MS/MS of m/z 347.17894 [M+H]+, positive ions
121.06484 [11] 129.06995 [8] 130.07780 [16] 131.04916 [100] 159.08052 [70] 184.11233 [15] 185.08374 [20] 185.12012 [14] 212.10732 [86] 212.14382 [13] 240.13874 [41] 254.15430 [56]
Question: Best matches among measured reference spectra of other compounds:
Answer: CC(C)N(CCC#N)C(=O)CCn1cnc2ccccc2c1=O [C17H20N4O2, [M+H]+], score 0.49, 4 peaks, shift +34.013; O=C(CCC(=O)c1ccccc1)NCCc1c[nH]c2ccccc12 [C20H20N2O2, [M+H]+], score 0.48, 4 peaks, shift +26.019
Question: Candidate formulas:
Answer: C19H26N2O2S (+0.5 ppm), C19H23F5 (-0.9 ppm), C11H22N8O5 (+1.0 ppm), C16H30ClF3S (+2.3 ppm); 32 CHNOPSFCl formulas within 5 ppm
Question: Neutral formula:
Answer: C19H26N2O2S
Question: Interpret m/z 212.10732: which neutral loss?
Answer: C5H13NOS
Question: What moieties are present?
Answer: amide; benzene ring; pyrrolidine
Question: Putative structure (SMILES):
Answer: c1ccc(C2CCC2)cc1C(=O)N1CCCC12CCCS(=N)(=O)C2
Question: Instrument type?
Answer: Orbitrap ID-X
Question: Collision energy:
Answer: NCE 60
